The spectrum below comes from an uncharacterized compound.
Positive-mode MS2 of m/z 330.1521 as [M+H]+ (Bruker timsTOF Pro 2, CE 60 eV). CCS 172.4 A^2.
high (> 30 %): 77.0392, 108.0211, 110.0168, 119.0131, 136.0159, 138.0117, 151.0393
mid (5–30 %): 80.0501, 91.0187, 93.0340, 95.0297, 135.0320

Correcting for [M+H]+, the parent compound comes out at 330.1521 - 1.0073 = 329.1448 Da.
formula_candidates=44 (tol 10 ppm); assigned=C16H21F2NO4; error=+2.9 ppm; rdbe=6
My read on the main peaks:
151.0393 C8H7O3+, loss of C8H15F2NO
138.0117 C7H3FO2+, loss of C9H19FNO2
135.0320 C7H5NO2+, loss of C9H17F2O2
119.0131 C7H3O2+, loss of C9H19F2NO2
93.0340 C6H5O+, loss of C10H17F2NO3
Possible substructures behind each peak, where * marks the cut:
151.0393 *Oc1c(OC)cccc1C(*)=O
119.0131 *Oc1c(*)cccc1OC
Solution: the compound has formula C16H21F2NO4 and SMILES COc1cccc(C(=O)NC2CC(OC(C)C)C2)c1OC(F)F.
